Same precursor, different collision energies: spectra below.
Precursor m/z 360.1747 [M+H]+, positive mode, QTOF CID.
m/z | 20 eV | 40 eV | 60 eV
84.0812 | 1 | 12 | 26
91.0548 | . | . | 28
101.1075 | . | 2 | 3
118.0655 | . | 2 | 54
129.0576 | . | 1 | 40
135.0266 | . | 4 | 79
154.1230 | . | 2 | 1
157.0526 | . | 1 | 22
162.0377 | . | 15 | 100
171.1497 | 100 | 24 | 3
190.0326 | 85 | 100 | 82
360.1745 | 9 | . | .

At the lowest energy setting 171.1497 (C9H19N2O+) is the base peak; at the highest, 162.0377 (C9H8NS+) is.
From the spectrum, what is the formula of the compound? C19H25N3O2S
Q: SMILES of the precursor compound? N1(C(=O)c2c[nH]cc2-c2ccc(C)s2)CCC(NC(=O)C(C)C)CC1
